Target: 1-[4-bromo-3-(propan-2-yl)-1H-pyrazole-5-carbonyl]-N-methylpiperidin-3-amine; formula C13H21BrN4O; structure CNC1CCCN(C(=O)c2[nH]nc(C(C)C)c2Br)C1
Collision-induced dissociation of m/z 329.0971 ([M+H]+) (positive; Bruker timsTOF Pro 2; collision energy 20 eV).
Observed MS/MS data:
329.097 / 1000 [C13H22BrN4O+], 298.055 / 844 [C12H17BrN3O+], 84.081 / 284 [C5H10N+], 214.982 / 202 [C7H8BrN2O+], 246.024 / 81 [C8H13BrN3O+], 244.008 / 76 [C8H11BrN3O+]
